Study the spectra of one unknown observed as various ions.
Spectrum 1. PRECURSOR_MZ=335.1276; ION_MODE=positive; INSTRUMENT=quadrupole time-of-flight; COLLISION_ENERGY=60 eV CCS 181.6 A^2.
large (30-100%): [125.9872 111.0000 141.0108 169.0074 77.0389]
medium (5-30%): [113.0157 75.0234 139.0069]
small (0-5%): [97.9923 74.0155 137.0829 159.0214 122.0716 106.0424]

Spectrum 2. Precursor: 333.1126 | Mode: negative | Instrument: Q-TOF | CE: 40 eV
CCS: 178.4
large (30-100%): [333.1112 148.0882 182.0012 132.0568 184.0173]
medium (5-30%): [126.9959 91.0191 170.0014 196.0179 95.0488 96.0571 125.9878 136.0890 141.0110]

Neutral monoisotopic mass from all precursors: 334.1203 from 335.1276 as [M+H]+; 334.1199 from 333.1126 as [M-H]-.
1. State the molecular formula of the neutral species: C16H19ClN4O2
2. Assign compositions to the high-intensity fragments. from the [M-H]- precursor, 184.0173 C8H7ClNO2-, 182.0012 C8H5ClNO2-, 148.0882 C8H10N3-, 132.0568 C7H6N3-, 126.9959 C6H4ClO-
3. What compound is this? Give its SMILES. COc1cc(C(=O)N2CCCCC2c2n[nH]c(C)n2)ccc1Cl
